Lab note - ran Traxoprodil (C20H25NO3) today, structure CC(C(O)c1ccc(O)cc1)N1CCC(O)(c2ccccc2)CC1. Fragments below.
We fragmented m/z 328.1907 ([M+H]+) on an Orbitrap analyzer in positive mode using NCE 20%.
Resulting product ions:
{"peaks": [[56.049, 32, "C3H6N+"], [160.112, 241, "C11H14N+"], [292.171, 44, "C20H22NO+"], [310.181, 999, "C20H24NO2+"], [328.191, 269, "C20H26NO3+"]]}
